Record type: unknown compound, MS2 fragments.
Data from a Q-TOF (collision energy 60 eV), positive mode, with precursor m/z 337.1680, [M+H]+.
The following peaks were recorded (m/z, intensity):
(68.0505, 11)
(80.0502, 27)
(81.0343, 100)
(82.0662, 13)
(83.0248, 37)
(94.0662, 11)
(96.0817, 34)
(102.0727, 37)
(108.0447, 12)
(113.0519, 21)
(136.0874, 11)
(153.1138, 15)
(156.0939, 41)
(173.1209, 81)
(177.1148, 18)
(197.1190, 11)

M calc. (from [M+H]+): 337.1680 - 1.0073 = 336.1607 Da
Of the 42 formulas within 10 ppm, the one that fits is C16H21FN4O3 (+2.8 ppm, RDBE 8).
Fragment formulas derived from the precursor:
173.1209 C7H14FN4+, loss of C9H8O3
156.0939 C7H11FN3+, loss of C9H11NO3
153.1138 C7H13N4+, loss of C9H9FO3
102.0727 C5H9FN+, loss of C11H13N3O3
96.0817 C6H10N+, loss of C10H12FN3O3
Product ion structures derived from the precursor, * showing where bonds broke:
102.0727 *CC1CC(F)CN1*
What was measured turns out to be Cc1nnc(N2CC(F)CC2CN(C)C(=O)CCc2ccco2)o1, i.e. C16H21FN4O3.
